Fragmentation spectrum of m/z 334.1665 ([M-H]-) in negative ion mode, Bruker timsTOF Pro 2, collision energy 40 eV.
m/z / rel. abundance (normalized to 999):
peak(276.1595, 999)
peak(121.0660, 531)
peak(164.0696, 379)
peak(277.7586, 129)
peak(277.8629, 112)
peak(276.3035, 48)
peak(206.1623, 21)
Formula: C18H25NO5
Groups: carboxylic acid; amide; benzene ring
Smiles: CCC1(NC(=O)c2cc(C)c(OCC(=O)O)c(C)c2)CCOCC1
